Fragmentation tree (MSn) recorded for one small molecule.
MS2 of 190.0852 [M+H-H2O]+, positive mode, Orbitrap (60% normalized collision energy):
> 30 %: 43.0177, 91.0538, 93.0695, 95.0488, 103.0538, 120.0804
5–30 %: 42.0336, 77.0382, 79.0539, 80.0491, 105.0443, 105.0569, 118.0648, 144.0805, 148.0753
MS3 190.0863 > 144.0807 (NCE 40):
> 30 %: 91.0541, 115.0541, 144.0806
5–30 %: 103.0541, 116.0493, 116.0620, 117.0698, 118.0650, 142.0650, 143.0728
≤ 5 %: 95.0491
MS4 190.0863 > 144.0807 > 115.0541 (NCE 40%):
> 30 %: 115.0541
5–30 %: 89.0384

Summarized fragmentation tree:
C11H12NO2+ -(CH2O2)-> C10H10N+ -(CH3N)-> C9H7+
formula	C11H13NO3
smiles	CC(=O)Nc1c(C)cc(C)cc1C(=O)O
